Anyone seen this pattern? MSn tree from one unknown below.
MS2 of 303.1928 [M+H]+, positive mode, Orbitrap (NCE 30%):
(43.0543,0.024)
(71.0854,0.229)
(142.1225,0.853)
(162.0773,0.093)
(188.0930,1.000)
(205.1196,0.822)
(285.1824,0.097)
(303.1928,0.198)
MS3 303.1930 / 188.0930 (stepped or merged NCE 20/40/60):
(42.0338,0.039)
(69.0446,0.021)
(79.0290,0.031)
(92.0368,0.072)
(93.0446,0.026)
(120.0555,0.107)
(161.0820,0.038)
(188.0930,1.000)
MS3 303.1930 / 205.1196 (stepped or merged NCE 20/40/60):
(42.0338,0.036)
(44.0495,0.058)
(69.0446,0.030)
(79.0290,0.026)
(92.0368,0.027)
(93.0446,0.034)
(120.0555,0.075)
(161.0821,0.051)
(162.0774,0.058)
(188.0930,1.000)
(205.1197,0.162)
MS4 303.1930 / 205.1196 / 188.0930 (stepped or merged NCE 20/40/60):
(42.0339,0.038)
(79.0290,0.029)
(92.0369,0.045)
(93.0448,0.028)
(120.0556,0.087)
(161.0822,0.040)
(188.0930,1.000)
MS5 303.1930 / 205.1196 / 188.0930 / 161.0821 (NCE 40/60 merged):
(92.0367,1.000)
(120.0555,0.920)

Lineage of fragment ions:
C15H23N6O+, minus C6H13NO gives C9H10N5+
C15H23N6O+, minus C6H10O gives C9H13N6+, minus H3N gives C9H10N5+, minus CHN gives C8H9N4+
{"formula": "C15H22N6O", "smiles": "CCC(CC)C(=O)NCCNc1ccc(-n2cccn2)nn1"}
